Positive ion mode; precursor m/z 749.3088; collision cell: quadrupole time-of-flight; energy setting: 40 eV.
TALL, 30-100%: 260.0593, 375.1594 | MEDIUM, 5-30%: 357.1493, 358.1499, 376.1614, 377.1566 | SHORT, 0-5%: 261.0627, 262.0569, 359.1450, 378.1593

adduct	[2M+H]+
formula	C19H23ClN4O2
smiles	Cc1cc(C)nc(Nc2ccc(Cl)c(C(=O)N3CCCC(C)(O)C3)c2)n1
